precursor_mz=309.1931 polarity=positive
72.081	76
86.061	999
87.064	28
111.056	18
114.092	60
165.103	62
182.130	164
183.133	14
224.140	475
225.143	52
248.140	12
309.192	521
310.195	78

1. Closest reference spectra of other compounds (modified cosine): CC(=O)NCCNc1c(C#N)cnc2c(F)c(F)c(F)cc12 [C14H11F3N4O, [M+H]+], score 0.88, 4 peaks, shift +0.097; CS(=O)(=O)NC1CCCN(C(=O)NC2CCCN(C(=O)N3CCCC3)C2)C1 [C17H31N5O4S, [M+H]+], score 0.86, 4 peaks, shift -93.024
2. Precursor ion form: [M+H]+
3. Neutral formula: C15H24N4O3
4. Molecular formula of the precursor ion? C15H25N4O3+
5. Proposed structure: CC(C)C(NC(=O)CC1COCCN1)c1nc(C2CC2)no1
6. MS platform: Bruker timsTOF Pro 2
7. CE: 20/40/60 eV combined
8. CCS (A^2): 180.8
